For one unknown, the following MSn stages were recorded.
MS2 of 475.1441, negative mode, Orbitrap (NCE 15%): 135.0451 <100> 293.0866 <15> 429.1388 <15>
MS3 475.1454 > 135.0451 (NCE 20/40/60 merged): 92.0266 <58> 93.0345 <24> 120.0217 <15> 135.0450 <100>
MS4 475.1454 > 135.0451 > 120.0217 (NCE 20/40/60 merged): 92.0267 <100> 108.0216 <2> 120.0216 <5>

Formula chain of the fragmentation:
C20H27O13- -(C12H20O11)-> C8H7O2- -(CH3)-> C7H4O2-
Adduct: [M+HCOO]-
Formula: C19H26O11
Class: Carbohydrates and carbohydrate conjugates
Smiles: CC(=O)c1ccc(OC2OC(COC3OCC(O)C(O)C3O)C(O)C(O)C2O)cc1
Name: Bungeiside C
Main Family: Asteraceae
